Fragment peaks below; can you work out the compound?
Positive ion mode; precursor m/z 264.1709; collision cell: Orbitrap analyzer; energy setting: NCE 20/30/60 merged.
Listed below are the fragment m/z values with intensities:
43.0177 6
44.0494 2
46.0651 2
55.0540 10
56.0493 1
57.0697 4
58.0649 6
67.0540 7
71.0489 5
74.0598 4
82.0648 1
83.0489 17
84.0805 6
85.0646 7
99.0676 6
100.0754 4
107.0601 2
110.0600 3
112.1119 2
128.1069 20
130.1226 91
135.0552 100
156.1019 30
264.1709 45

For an [M+H]+ ion, the uncharged species has mass 264.1709 - 1.0073 = 263.1636 Da.
Mass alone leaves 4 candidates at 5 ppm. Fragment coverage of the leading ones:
C14H21N3O2 +0.9 ppm, 100%
C7H21N9S -1.7 ppm, 12%
C11H22FN3O3 -3.4 ppm, 69%
Record: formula C14H21N3O2; mass accuracy +0.9 ppm; RDBE 6; chosen by fragment support.
Sub-formulas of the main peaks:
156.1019 C8H14NO2+, loss of C6H8N2
135.0552 C7H7N2O+, loss of C7H15NO
130.1226 C7H16NO+, loss of C7H6N2O
128.1069 C7H14NO+, loss of C7H8N2O
85.0646 C5H9O+, loss of C9H13N3O
84.0805 C5H10N+, loss of C9H12N2O2
83.0489 C5H7O+, loss of C9H15N3O
67.0540 C5H7+, loss of C9H15N3O2
55.0540 C4H7+, loss of C10H15N3O2
Which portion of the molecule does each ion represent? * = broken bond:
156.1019 *C(=O)N(CC)CC1CCCO1
135.0552 *C(=O)Nc1ccncc1C
130.1226 *N(CC)CC1CCCO1
128.1069 *N(CC)CC1CCCO1
Taken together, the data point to CCN(CC1CCCO1)C(=O)Nc1ccncc1C (C14H21N3O2).
